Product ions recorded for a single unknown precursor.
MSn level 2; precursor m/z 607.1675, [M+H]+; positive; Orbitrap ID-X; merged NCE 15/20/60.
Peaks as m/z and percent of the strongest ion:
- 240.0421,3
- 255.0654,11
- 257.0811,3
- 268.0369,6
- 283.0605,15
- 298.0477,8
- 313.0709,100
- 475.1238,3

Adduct [M+H]+ -> M = 607.1675 - 1.0073 = 606.1602 Da
Even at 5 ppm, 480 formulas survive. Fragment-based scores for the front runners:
C26H26F3N6O6P -0.2 ppm, 100%
C27H26ClF3N6O5 -0.5 ppm, 100%
C28H30O15 +2.9 ppm, 100%
Equal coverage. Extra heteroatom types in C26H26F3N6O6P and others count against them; C28H30O15 stands (+2.9 ppm, RDBE 14).
Subformula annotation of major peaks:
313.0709 C17H13O6+, loss of C11H18O9
298.0477 C16H10O6+, loss of C12H21O9
283.0605 C16H11O5+, loss of C12H20O10
268.0369 C15H8O5+, loss of C13H23O10
255.0654 C15H11O4+, loss of C13H20O11
We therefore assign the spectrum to c1c(-c2coc3cc(OC4OC(COC5OCC(O)(CO)C5O)C(O)C(O)C4O)c(OC)cc3c2=O)ccc2c1OCO2, a compound of formula C28H30O15.
